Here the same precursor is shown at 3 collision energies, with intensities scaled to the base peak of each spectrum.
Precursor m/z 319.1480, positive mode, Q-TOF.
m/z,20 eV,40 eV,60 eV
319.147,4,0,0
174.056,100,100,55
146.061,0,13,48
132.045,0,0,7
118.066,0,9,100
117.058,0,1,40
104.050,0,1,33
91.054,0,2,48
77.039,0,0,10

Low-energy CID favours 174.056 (C10H8NO2+), whereas high-energy CID favours 118.066 (C8H8N+).
Ion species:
[M+H]+
Can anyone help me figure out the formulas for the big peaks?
174.056 C10H8NO2+; 146.061 C9H8NO+; 118.066 C8H8N+; 117.058 C8H7N+; 104.050 C7H6N+; 91.054 C7H7+; 77.039 C6H5+
Chemical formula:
C17H22N2O2S
Can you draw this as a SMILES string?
CC(C)C1CN(C(=O)c2ccc3c(c2)CCC(=O)N3)CCS1
Known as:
6-[2-(propan-2-yl)thiomorpholine-4-carbonyl]-1,2,3,4-tetrahydroquinolin-2-one
